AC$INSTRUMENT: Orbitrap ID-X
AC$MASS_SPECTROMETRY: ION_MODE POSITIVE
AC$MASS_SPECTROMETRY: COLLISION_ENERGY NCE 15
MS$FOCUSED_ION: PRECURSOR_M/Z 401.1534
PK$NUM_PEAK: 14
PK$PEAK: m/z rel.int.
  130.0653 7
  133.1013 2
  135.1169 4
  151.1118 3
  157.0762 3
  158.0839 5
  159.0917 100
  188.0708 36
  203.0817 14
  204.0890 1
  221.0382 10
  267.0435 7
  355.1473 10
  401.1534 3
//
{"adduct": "[M+H]+", "neutral_mass": "400.1457", "candidate_formulas": "C21H30ClFS2 (-0.1 ppm), C29H20O2 (-0.5 ppm), C21H24N2O4S (+1.1 ppm); 74 CHNOPSFCl formulas within 5 ppm", "formula": "C21H24N2O4S", "precursor_ion": "C21H25N2O4S+", "diagnostic_ions": "159.0917 = tryptophan immonium; 130.0653 = indolylmethyl (quinolinium)", "smiles": "Cc1cc(C)c(C)c(S(=O)(=O)NC(Cc2c[nH]c3ccccc23)C(=O)O)c1C"}
